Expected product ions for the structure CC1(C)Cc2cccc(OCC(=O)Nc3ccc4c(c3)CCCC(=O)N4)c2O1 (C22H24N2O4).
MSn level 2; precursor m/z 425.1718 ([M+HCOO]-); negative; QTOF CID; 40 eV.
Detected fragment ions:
321.1600 = 100 <C20H21N2O2->
163.0763 = 51 <C10H11O2->
176.0716 = 14 <C10H10NO2->
215.0817 = 12 <C12H11N2O2->
175.0896 = 6 <C10H11N2O->
379.1667 = 4 <C22H23N2O4->
203.0720 = 3 <C12H11O3->
177.0707 = 3
Collision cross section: 209.9
